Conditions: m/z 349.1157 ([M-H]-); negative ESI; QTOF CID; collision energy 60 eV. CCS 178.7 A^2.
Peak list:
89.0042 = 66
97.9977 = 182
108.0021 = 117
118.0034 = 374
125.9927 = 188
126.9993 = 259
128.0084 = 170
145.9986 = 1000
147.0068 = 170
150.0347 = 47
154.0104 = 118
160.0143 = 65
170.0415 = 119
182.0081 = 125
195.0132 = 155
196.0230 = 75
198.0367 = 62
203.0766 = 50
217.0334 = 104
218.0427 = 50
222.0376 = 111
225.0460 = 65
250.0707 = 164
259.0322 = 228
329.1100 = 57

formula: C18H17F3N2O2
smiles: O=C(c1cc(F)c(F)c(O)c1F)N1CCCCCC1c1ccncc1
